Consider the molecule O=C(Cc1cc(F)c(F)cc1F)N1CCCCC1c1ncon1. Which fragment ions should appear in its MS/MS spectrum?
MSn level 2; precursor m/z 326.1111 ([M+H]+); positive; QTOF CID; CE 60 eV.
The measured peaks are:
INTENSE at m/z 84.082 [C5H10N+],145.027 [C7H4F3+].
MODERATE at m/z 125.020 [C7H3F2+].
FAINT at m/z 95.030,119.011.
